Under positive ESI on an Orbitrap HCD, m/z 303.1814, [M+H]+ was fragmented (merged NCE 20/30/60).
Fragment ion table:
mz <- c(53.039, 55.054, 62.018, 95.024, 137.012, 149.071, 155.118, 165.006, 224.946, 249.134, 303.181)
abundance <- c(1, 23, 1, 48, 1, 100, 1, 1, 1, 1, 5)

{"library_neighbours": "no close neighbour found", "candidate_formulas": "C16H22N4O2 (-0.5 ppm), C8H24ClFN8O (-1.5 ppm), C11H22F4N4O (+3.8 ppm), C15H26O6 (+3.9 ppm), C13H23FN4O3 (-4.3 ppm); 11 CHNOPSFCl formulas within 5 ppm", "formula": "C16H22N4O2", "fragments": "149.071 C8H9N2O+; 95.024 C4H3N2O+; 55.054 C4H7+", "smiles": "CN1CC2C(CCCN2C(=O)c2cnn(C3CCC3)c2)C1=O"}
